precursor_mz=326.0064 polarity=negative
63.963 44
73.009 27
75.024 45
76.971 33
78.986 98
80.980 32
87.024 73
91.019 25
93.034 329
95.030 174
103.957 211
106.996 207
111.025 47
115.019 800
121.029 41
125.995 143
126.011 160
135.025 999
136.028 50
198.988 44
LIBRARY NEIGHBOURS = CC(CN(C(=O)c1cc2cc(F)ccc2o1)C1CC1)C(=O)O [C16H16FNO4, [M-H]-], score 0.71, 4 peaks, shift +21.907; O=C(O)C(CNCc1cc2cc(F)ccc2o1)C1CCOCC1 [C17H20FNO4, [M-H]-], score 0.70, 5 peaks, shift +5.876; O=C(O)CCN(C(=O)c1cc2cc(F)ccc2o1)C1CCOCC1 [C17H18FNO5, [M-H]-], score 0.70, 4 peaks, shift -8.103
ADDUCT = [M-H]-
CANDIDATE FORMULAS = C11H5F3N5O2P (+1.2 ppm), C14H11ClFNO3S (+1.4 ppm), C9H14ClF4NOS2 (-1.4 ppm), C10HF4N7O2 (+2.7 ppm); 97 CHNOPSFCl formulas within 10 ppm
FORMULA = C14H11ClFNO3S
FRAGMENTS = 126.011 C6H5ClN-; 115.019 C8H3O-; 106.996 C6H3S-; 103.957 C2O3S-; 78.986 CH3O2S-
SMILES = O=C(CS(=O)(=O)c1ccccc1F)Nc1cccc(Cl)c1
INSTRUMENT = Bruker timsTOF Pro 2
COLLISION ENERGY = 60 eV
CCS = 169.7
